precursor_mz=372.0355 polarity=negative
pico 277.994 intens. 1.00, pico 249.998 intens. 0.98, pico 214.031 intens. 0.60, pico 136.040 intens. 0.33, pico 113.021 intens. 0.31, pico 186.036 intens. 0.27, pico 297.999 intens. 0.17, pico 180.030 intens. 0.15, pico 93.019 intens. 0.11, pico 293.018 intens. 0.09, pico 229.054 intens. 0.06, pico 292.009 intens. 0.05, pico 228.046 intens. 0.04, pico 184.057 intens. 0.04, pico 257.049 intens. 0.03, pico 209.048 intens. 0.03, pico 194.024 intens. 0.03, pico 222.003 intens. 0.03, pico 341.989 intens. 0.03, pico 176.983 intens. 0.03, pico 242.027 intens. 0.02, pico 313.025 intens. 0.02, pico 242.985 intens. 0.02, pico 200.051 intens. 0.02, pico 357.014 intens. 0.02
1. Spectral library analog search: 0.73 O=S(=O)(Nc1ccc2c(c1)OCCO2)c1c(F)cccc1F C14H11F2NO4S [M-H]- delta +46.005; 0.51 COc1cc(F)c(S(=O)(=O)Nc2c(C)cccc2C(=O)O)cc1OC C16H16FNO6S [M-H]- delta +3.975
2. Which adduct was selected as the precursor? [M-H]-
3. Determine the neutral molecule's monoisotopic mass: 373.0432
4. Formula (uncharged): C15H13F2NO6S
5. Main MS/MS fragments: 297.999 C12H6F2NO4S-, 292.009 C13H7FNO4S-, 180.030 C8H6NO4-, 136.040 C7H6NO2-, 113.021 C6H3F2-
6. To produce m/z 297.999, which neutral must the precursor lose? C3H6O2
7. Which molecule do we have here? 3-(2,6-difluorobenzenesulfonamido)-4,5-dimethoxybenzoic acid
8. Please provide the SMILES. COc1cc(C(=O)O)cc(NS(=O)(=O)c2c(F)cccc2F)c1OC
9. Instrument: Bruker timsTOF Pro 2
10. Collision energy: 40 eV
11. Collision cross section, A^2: 175.5
